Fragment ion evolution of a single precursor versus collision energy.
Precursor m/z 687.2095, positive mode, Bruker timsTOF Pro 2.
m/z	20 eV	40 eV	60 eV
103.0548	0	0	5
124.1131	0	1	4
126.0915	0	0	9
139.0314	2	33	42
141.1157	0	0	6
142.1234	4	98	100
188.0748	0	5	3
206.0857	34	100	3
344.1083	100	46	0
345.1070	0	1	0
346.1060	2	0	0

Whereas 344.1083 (C16H23ClNO3S+) is the most intense fragment under gentle conditions, 142.1234 (C8H16NO+) prevails under harsh ones.
State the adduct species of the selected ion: [2M+H]+
What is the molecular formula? C16H22ClNO3S
Resolved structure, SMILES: C1CN(C(=O)CS(=O)(=O)C(C)c2ccc(Cl)cc2)CCC1C
